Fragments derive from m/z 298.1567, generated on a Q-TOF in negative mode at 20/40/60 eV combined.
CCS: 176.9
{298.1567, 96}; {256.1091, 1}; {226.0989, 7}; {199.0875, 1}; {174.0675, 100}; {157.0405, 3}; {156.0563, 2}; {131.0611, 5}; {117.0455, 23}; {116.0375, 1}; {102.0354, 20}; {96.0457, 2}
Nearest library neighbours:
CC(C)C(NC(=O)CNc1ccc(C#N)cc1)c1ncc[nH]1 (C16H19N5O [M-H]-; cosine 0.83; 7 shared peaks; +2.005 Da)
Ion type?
[M-H]-
Assigned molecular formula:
C17H21N3O2
Molecular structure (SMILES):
C1COCCC1(CC=C)NC(=O)CNc1ccc(C#N)cc1
